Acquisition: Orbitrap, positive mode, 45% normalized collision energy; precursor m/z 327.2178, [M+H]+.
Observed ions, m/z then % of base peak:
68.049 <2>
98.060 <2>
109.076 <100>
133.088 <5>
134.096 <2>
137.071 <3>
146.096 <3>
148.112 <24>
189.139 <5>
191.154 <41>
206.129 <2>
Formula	C19H26N4O
Rdbe	9
Smiles	Cc1cccc(N2CCN(C(=O)Cc3c(C)n[nH]c3C)CC2)c1C
Name	2-(3,5-dimethyl-1H-pyrazol-4-yl)-1-[4-(2,3-dimethylphenyl)piperazin-1-yl]ethan-1-one
